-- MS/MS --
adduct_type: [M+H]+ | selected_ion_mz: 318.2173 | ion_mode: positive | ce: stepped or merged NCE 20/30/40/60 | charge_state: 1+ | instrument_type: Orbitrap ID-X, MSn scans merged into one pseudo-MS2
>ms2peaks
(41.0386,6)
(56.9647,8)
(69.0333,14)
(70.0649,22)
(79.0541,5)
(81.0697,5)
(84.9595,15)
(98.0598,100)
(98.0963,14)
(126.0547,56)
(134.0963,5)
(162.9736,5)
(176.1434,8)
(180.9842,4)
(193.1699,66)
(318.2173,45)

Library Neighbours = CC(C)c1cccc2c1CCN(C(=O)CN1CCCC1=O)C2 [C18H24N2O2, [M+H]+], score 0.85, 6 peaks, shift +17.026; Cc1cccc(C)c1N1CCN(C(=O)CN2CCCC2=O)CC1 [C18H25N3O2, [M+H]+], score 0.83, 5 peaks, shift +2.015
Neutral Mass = 317.2103
Candidate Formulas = C18H27N3O2 (-1.0 ppm), C13H28ClN7 (+1.7 ppm), C15H28FN3O3 (-4.6 ppm); 7 CHNOPSFCl formulas within 5 ppm
Formula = C18H27N3O2
Fragments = 193.1699 C12H21N2+; 126.0547 C6H8NO2+; 98.0598 C5H8NO+
Diagnostic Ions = 70.0649 = pyrrolinium (proline/pyrrolidine immonium)
Smiles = O=C1CCCN1CC(=O)N1N=C2CCCCC2C12CCCCC2
